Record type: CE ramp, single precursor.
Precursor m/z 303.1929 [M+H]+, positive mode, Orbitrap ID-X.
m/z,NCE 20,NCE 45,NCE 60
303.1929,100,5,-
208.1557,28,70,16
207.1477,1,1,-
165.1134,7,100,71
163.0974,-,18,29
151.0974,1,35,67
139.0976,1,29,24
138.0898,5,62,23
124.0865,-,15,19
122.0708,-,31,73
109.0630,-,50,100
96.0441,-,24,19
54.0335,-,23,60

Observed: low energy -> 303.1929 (C15H23N6O+) base peak; high energy -> 109.0630 (C5H7N3+) base peak.
Formula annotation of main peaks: 208.1557 C10H18N5+; 165.1134 C8H13N4+; 163.0974 C8H11N4+; 151.0974 C7H11N4+; 139.0976 C6H11N4+; 138.0898 C6H10N4+; 124.0865 C6H10N3+; 122.0708 C6H8N3+
Which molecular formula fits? C15H22N6O
Structure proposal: Cc1oncc1CN1CCN(c2ccc(N(C)C)nn2)CC1
Identity: N,N-dimethyl-6-{4-[(5-methyl-1,2-oxazol-4-yl)methyl]piperazin-1-yl}pyridazin-3-amine
